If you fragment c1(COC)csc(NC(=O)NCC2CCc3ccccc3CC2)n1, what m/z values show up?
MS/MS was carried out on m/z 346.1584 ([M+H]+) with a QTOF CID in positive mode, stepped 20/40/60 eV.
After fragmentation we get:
          peak      ProductMz    rel_int [%]
============================================
             1         69.046              2
             2         70.996              8
             3         86.007              6
             4        113.018            100
             5        117.071              4
             6        145.044              6
             7        314.133             80
             8        346.159             10
Ion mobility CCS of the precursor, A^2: 184.4
